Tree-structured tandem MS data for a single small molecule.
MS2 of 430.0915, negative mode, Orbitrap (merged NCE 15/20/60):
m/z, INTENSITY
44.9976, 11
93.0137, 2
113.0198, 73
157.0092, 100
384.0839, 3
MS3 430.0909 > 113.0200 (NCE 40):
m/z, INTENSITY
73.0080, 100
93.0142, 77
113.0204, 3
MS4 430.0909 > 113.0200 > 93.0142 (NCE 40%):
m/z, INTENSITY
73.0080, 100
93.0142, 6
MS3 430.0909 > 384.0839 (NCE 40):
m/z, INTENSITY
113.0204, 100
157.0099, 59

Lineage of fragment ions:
C19H16F4NO6- -(C13H13F2NO6)-> C6H3F2- -(FH)-> C6H2F-
C19H16F4NO6- -(CH2O2)-> C18H14F4NO4-
- which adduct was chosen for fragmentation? [M+HCOO]-
- Identify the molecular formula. C18H15F4NO4
- Any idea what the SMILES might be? c1(F)cc(C(=O)OCCOCCNC(=O)c2ccc(F)c(F)c2)ccc1F
